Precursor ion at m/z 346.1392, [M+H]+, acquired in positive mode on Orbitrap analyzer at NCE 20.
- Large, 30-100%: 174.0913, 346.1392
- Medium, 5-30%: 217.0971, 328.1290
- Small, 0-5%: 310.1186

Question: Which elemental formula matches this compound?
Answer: C17H19N3O5
Question: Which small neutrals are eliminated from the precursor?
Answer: H2O (water) to 328.1290
Question: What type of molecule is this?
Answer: Organoheterocyclic compounds > Azolidines
Question: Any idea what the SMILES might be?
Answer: COc1ccc2[nH]cc(CCN3C(=O)NC(CCC(=O)O)C3=O)c2c1
